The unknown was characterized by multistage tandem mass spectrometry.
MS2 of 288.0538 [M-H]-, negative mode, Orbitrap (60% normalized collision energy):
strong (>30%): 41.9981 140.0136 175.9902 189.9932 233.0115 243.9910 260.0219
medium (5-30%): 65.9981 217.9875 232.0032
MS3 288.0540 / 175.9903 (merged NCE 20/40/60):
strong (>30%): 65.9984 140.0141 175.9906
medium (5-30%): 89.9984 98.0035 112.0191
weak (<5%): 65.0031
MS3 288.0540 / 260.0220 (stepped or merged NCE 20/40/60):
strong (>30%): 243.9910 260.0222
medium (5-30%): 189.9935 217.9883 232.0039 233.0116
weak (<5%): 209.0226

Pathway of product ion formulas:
C14H11ClN3O2-, minus C2H4 gives C12H7ClN3O2-
FORMULA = C14H12ClN3O2
CLASS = Organoheterocyclic compounds > Benzofurans
SMILES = O=c1nc(C2CCCN2)[nH]c2c1oc1ccc(Cl)cc12
